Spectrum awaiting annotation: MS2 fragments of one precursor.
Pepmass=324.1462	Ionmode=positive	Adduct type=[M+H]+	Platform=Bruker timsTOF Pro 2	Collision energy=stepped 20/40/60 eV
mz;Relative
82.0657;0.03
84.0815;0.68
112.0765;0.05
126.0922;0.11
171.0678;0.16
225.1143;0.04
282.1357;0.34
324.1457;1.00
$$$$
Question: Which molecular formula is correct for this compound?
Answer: C17H17N5O2
Question: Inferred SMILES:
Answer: CC(=O)N1CCC(C)(c2nc(-c3ccc4nccnc4c3)no2)C1
Question: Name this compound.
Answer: 1-{3-methyl-3-[3-(quinoxalin-6-yl)-1,2,4-oxadiazol-5-yl]pyrrolidin-1-yl}ethan-1-one
